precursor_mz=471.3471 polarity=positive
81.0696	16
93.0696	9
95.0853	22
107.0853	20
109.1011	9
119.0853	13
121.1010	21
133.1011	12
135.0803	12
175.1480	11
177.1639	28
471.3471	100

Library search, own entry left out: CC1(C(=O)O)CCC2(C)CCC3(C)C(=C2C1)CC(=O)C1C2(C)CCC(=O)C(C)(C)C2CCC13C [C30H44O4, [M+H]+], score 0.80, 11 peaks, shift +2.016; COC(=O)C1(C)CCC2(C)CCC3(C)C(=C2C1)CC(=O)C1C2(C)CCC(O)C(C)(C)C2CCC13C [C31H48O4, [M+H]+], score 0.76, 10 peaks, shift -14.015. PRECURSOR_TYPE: [M+H]+. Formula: C30H46O4. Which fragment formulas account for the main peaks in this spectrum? 177.1639 C13H21+; 121.1010 C9H13+; 107.0853 C8H11+; 95.0853 C7H11+; 81.0696 C6H9+. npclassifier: Terpenoids / Triterpenoids / Oleanane triterpenoids. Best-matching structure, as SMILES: CC1(C(=O)O)CCC2(C)CCC3(C)C(=CC(=O)C4C5(C)CCC(O)C(C)(C)C5CCC43C)C2C1. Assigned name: 18alpha-Glycyrrhetic acid. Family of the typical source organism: Fabaceae. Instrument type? Orbitrap ID-X. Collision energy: NCE 20/45/60 merged.
